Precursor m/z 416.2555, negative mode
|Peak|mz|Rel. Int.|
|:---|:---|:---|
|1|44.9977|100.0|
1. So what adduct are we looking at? [M+HCOO]-
2. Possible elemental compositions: C22H33N3O2 (+0.1 ppm), C13H35FN7O2P (-0.2 ppm), C14H35ClFN7O (-0.7 ppm), C15H33N9S (-1.8 ppm), C17H34ClN7 (+2.4 ppm); 14 CHNOPSFCl formulas within 5 ppm
3. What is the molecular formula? C22H33N3O2
4. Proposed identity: 3-{1,3-dihydrospiro[indene-2,4'-oxan]-3-yl}-1-[1-(piperidin-1-yl)propan-2-yl]urea
5. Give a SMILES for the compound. CC(CN1CCCCC1)NC(=O)NC1c2ccccc2CC12CCOCC2
6. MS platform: Orbitrap ID-X
7. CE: NCE 20
